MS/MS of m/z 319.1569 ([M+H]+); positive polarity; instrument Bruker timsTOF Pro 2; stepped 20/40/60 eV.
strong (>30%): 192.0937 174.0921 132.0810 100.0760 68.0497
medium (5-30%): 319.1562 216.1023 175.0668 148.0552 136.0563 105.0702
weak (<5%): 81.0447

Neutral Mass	318.1492
Precursor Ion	C16H20FN4O2+
Fragments	192.0937 C10H11FN3+, 175.0668 C10H8FN2+, 100.0760 C5H10NO+, 81.0447 C4H5N2+, 68.0497 C4H6N+
Formula	C16H19FN4O2
Rdbe	9
Groups	amide; methoxy; secondary amine; benzene ring; pyrrolidine; pyrazole; aryl fluoride
Smiles	COC1CNC(C(=O)Nc2cnn(-c3ccccc3F)c2C)C1
